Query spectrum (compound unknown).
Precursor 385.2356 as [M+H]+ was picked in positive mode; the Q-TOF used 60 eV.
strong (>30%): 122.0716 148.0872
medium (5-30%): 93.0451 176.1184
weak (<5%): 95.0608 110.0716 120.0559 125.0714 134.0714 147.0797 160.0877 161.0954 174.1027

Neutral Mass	384.2274
Precursor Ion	C20H29N6O2+
Fragments	176.1184 C10H14N3+, 148.0872 C8H10N3+, 122.0716 C6H8N3+
Formula	C20H28N6O2
Rdbe	10
Groups	amide; aniline nitrogen; urea; piperidine; pyrimidine
Smiles	C1CC2C(CN1C(=O)C1CC1)NC(=O)N2C1CCN(c2ncc(C)cn2)CC1
